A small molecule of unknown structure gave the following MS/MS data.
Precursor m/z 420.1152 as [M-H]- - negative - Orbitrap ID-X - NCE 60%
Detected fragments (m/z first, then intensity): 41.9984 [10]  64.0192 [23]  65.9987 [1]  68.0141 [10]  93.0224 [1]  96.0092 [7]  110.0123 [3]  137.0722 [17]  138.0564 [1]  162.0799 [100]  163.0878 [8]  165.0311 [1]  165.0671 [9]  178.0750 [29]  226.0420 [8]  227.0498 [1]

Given [M-H]-, one obtains M = 420.1152 + 1.0073 = 421.1225 Da.
Accurate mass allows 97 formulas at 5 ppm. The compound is C20H24ClN3O3S (-0.5 ppm, 10 rings plus double bonds).
Reading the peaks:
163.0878 C9H11N2O-, loss of C11H12ClNO2S
137.0722 C7H9N2O-, loss of C13H14ClNO2S
68.0141 C3H2NO-, loss of C17H21ClN2O2S
64.0192 C4H2N-, loss of C16H21ClN2O3S
41.9984 CNO-, loss of C19H23ClN2O2S; cyanate
Output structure O=C(c1cc(S(=O)(=O)N2CCCC2Cc2ccccc2Cl)c[nH]1)N1CCCC1, formula C20H24ClN3O3S.
